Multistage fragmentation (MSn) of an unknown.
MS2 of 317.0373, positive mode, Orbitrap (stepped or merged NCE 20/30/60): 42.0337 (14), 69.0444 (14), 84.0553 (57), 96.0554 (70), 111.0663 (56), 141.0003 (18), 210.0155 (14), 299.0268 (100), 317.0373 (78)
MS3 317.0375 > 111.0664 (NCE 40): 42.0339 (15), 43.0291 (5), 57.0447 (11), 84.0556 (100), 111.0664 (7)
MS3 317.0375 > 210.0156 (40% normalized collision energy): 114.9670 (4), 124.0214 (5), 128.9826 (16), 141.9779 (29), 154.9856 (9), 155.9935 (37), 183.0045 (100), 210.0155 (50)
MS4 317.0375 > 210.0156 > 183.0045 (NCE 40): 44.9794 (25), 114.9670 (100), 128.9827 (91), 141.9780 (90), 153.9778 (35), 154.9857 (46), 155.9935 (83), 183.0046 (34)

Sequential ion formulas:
C10H13N4O4S2+ -(C6H6O4S2)-> C4H7N4+
adduct	[M+H]+
formula	C10H12N4O4S2
smiles	Cc1csc(C(=O)O)c1S(=O)(=O)NCc1nncn1C
